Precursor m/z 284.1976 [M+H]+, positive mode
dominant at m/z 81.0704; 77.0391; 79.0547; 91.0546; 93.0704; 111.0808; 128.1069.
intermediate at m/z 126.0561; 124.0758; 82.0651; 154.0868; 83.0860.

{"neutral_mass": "283.1896", "candidate_formulas": "C11H26FN3O4 (-1.5 ppm), C14H25N3O3 (+2.6 ppm), C14H25F4N (-7.0 ppm), C14H28ClF2N (+8.8 ppm); 8 CHNOPSFCl formulas within 10 ppm", "formula": "C14H25N3O3", "precursor_ion": "C14H26N3O3+", "fragments": "128.1069 C7H14NO+; 126.0561 C6H8NO2+; 111.0808 C7H11O+; 93.0704 C7H9+; 91.0546 C7H7+; 81.0704 C6H9+; 79.0547 C6H7+; 77.0391 C6H5+", "rdbe": "4", "smiles": "CCCNC(=O)CCNC(=O)N1CCC2(CCOC2)C1", "instrument": "Bruker timsTOF Pro 2", "collision_energy": "60 eV", "ccs": "174.8"}
